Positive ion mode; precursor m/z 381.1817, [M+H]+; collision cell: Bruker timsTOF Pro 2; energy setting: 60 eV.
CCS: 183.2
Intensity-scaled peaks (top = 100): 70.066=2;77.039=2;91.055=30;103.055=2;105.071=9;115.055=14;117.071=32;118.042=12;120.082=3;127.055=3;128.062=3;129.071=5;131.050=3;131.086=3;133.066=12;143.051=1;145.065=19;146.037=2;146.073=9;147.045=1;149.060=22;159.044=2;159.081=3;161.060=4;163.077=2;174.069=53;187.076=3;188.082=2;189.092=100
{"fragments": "189.092 C12H13O2+, 174.069 C11H10O2+, 149.060 C9H9O2+, 145.065 C10H9O+, 133.066 C9H9O+, 117.071 C9H9+, 115.055 C9H7+, 91.055 C7H7+", "diagnostic_ions": "91.055 = benzyl/tropylium", "formula": "C22H24N2O4", "smiles": "O=C(Cc1ccccc1)NCC(=O)N1CCCC1c1cccc2c1OCCO2"}
